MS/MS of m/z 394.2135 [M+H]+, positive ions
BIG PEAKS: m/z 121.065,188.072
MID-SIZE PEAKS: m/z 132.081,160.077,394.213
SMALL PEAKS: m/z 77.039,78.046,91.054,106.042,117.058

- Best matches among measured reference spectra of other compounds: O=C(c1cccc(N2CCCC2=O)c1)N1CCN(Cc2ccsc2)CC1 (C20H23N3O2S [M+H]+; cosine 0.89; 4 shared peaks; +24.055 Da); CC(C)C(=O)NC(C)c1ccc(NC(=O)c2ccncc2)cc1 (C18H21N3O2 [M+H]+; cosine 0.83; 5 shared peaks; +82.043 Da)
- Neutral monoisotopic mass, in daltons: 393.2052
- Possible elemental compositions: C23H27N3O3 (+2.5 ppm), C13H25F6N7 (-3.4 ppm), C12H27N9O6 (-5.6 ppm), C18H36ClN3S2 (+5.9 ppm); 61 CHNOPSFCl formulas within 10 ppm
- What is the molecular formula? C23H27N3O3
- Annotate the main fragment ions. 188.072 C11H10NO2+; 160.077 C10H10NO+; 121.065 C8H9O+
- Which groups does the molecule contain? amide, lactam, methoxy, tertiary amine, benzene ring, piperazine
- Structure, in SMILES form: N1(Cc2ccc(OC)cc2)CCN(C(=O)c2ccccc2N2CCCC2=O)CC1
- Instrument: Bruker timsTOF Pro 2
- CE: stepped 20/40/60 eV
- Collision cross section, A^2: 190.6
